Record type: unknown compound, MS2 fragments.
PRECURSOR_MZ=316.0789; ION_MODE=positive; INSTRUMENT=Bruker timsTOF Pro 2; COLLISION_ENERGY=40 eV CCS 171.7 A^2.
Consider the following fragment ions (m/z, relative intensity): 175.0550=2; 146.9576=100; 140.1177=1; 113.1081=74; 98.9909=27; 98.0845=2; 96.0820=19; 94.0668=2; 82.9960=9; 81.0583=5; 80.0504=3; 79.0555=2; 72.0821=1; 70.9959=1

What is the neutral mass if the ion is [M+H]+? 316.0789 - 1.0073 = 315.0716 Da.
Mass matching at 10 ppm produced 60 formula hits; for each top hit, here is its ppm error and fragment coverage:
C12H17N3O3S2 +1.6 ppm, 100%
C9H18FN3O4S2 -2.1 ppm, 100%
C8H16F2N5O2PS -4.5 ppm, 100%
C9H15F2N3O5S +5.0 ppm, 100%
Equal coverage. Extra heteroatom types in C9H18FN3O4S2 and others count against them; C12H17N3O3S2 stands (+1.6 ppm, RDBE 6).
Fragment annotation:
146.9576 C4H3O2S2+, loss of C8H15N3O
113.1081 C6H13N2+, loss of C6H5NO3S2
82.9960 C4H3S+, loss of C8H15N3O3S
Final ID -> CC(C)CCc1noc(CNS(=O)(=O)c2cccs2)n1 | C12H17N3O3S2
Isomeric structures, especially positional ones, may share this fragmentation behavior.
